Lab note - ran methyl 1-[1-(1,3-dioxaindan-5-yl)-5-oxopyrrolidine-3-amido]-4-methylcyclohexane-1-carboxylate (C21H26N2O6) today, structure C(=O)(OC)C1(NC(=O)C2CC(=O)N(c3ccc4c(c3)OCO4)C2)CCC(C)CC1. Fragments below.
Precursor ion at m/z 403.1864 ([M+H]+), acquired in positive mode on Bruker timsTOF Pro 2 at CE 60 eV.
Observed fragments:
92.051 ... 5% (C6H6N+)
95.087 ... 20% (C7H11+)
112.113 ... 31% (C7H14N+)
120.045 ... 8% (C7H6NO+)
121.029 ... 5% (C7H5O2+)
122.037 ... 10% (C7H6O2+)
146.061 ... 11% (C9H8NO+)
150.056 ... 100% (C8H8NO2+)
162.020 ... 7% (C8H4NO3+)
163.027 ... 24%
174.056 ... 7% (C10H8NO2+)
204.066 ... 7% (C11H10NO3+)
